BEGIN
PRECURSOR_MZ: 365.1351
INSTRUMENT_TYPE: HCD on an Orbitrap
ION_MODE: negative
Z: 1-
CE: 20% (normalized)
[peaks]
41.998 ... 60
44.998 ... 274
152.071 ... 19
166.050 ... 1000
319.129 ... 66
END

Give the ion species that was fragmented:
[M+HCOO]-
Formula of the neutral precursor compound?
C16H20N2O5
In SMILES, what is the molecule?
COc1cccc(NC(=O)NCC(C)(O)c2ccco2)c1OC
